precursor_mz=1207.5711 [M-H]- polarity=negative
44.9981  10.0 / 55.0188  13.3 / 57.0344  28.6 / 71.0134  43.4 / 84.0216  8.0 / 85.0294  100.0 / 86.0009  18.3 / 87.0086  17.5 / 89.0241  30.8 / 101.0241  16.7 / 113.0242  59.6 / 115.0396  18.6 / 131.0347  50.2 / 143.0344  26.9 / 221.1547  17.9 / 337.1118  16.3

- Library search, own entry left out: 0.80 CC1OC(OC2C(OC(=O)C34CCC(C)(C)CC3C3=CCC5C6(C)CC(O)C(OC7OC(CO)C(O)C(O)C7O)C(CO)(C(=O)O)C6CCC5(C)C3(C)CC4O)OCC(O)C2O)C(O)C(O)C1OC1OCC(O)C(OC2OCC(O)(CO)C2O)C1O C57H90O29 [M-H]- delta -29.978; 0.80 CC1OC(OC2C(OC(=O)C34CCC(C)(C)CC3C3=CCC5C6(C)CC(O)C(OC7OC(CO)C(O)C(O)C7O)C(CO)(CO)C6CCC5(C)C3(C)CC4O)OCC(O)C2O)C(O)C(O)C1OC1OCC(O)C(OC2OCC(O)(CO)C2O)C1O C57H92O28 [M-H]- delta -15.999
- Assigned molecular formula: C57H92O27
- What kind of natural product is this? Terpenoids > Triterpenoids > Oleanane triterpenoids
- Compound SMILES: CC1OC(OC2C(OC(=O)C34CCC(C)(C)CC3C3=CCC5C6(C)CC(O)C(OC7OC(CO)C(O)C(O)C7O)C(C)(CO)C6C(O)CC5(C)C3(C)CC4)OCC(O)C2O)C(O)C(O)C1OC1OCC(O)C(OC2OCC(O)(CO)C2O)C1O
- Title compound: Butyroside A
- Which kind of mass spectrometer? Orbitrap ID-X, MSn scans merged into one pseudo-MS2
- Which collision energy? merged NCE 20/30/40/45/60
